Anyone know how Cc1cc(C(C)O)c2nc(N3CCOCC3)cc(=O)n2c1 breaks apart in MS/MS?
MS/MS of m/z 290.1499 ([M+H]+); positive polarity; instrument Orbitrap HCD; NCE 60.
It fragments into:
strong (>30%): 290.1505 274.1192 246.1240 185.0711 157.0762 88.0757
medium (5-30%): 275.1271 175.0868 161.0710 159.0918 159.0554 148.0757 142.0526 130.0652 118.0651 110.0602
